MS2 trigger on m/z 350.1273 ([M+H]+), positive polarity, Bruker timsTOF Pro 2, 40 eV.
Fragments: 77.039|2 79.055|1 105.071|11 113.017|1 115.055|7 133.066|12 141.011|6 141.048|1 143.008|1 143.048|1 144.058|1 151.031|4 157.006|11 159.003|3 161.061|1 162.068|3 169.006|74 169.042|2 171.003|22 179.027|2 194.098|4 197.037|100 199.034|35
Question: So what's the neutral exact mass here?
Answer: 349.1193
Question: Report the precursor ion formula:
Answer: C17H21ClN3O3+
Question: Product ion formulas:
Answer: 197.037 C10H10ClO2+, 169.006 C8H6ClO2+, 133.066 C9H9O+
Question: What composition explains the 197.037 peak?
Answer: C10H10ClO2+
Question: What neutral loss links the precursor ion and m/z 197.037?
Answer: C7H11N3O
Question: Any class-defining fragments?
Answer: 77.039 = phenyl
Question: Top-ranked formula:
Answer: C17H20ClN3O3
Question: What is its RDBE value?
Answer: 9
Question: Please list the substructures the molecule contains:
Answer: alcohol; secondary amine; benzene ring; pyrazole; aryl chloride
Question: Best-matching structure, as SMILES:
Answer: OC1CC(NCc2cc(Cl)c3c(c2)OCCCO3)C1n1cccn1
